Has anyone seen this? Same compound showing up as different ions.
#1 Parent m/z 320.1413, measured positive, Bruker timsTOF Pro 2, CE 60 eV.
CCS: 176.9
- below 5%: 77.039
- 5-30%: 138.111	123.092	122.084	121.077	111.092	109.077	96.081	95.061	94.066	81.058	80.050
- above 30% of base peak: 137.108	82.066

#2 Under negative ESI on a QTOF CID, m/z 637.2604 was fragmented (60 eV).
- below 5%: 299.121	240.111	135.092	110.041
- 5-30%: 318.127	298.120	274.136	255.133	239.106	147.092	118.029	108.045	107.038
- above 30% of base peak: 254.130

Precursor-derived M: 319.1340 from 320.1413 as [M+H]+; 319.1338 from 637.2604 as [2M-H]-.
1. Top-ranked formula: C16H18FN3O3
2. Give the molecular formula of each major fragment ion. from the [M+H]+ precursor, 137.108 C8H13N2+, 123.092 C7H11N2+, 122.084 C7H10N2+, 111.092 C6H11N2+, 94.066 C6H8N+
3. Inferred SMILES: Cc1nn(C)c(C)c1C(C)C(=O)Nc1cc(C(=O)O)ccc1F
